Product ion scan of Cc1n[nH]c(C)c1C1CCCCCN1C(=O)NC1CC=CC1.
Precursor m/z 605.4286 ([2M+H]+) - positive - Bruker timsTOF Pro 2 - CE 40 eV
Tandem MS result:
303.218   999 <C17H27N4O+>
98.097   751 <C6H12N+>
207.149   281 <C12H19N2O+>
220.142   49
CCS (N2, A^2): 254.0
